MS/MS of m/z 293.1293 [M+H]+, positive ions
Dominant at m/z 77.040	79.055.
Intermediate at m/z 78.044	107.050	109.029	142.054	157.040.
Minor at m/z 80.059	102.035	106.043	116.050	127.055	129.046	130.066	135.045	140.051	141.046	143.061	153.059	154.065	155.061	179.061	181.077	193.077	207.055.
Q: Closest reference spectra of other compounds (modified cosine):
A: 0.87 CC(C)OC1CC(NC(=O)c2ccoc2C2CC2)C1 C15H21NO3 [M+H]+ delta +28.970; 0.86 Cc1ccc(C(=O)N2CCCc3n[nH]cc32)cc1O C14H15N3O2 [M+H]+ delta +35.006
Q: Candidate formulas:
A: C11H16N8S (+0.5 ppm), C10H18ClFN6O (+1.9 ppm), C18H16N2O2 (+2.9 ppm), C8H17FN8OS (-3.4 ppm), C13H14F2N6 (-9.5 ppm); 30 CHNOPSFCl formulas within 10 ppm
Q: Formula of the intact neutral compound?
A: C18H16N2O2
Q: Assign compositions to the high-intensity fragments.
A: 107.050 C7H7O+; 79.055 C6H7+; 77.040 C6H5+
Q: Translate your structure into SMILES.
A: N#Cc1cccc2c1CCCN2C(=O)c1ccoc1C1CC1
Q: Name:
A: 1-(2-cyclopropylfuran-3-carbonyl)-1,2,3,4-tetrahydroquinoline-5-carbonitrile
Q: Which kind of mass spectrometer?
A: Bruker timsTOF Pro 2
Q: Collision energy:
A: 60 eV
Q: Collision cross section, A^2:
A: 169.0
